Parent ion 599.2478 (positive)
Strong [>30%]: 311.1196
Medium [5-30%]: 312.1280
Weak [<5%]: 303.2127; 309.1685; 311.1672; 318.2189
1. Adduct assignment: [2M+Na]+
2. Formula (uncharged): C16H20N2OS
3. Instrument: Bruker timsTOF Pro 2
4. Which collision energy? 20/40/60 eV combined
5. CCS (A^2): 245.7
